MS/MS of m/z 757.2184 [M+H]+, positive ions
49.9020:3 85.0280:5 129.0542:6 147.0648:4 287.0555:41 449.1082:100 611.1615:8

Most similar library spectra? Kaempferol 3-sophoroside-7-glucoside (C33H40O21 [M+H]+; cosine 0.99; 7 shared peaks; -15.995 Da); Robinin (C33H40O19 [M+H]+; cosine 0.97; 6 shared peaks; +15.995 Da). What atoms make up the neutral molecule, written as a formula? C33H40O20. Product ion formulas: 611.1615 C27H31O16+, 449.1082 C21H21O11+, 287.0555 C15H11O6+, 129.0542 C6H9O3+, 85.0280 C4H5O2+. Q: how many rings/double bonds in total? 14. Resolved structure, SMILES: CC1OC(OC2C(Oc3c(-c4ccc(O)cc4)oc4cc(OC5OC(CO)C(O)C(O)C5O)cc(O)c4c3=O)OC(CO)C(O)C2O)C(O)C(O)C1O. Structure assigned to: Kaempferol 3-O-neohesperidoside 7-O-glucoside. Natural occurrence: Blackstonia perfoliata, Allium ursinum, Allium neapolitanum. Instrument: Orbitrap ID-X. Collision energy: NCE 15.
